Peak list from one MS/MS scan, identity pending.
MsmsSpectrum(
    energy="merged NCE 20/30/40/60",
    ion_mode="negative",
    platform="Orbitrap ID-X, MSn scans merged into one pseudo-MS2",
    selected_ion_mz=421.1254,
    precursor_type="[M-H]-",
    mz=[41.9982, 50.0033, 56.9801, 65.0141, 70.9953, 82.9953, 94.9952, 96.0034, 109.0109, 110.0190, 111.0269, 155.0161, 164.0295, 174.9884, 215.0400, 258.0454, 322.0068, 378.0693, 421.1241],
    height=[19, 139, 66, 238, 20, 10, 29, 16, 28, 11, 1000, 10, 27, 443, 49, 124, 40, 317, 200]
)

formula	C20H26N2O4S2
smiles	c12ccc(NS(=O)(=O)c3ccc(CC)s3)cc1N(CCC)C(=O)C(C)(C)CO2
